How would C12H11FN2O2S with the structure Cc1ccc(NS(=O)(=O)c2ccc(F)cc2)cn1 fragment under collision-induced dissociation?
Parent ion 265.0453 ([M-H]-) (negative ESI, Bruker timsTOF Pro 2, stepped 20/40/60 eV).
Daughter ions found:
105.046 24
107.061 45
201.083 52
265.046 100
CCS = 156.7
